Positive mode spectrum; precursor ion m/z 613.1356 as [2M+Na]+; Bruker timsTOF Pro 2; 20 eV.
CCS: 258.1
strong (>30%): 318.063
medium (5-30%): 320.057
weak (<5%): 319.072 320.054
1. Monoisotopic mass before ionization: 295.0724
2. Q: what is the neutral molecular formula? C13H14ClN3O3
